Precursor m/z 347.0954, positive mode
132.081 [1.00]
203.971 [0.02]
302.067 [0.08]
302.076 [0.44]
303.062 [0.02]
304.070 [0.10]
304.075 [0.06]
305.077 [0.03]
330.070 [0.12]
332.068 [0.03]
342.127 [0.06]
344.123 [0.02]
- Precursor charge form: [M+H]+
- Composition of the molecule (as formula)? C18H16ClFN2O2
- Give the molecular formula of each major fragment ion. 330.070 C18H14ClFNO2+, 302.076 C17H14ClFNO+, 132.081 C9H10N+
- Predicted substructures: amide, benzene ring, aryl fluoride, aryl chloride
- Common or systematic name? 2-[2-(2-chloro-6-fluorophenyl)acetyl]-1,2,3,4-tetrahydroisoquinoline-3-carboxamide
- Molecular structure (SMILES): NC(=O)C1Cc2ccccc2CN1C(=O)Cc1c(F)cccc1Cl
- Instrument: Bruker timsTOF Pro 2
- Collision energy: 20 eV
- CCS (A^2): 250.7
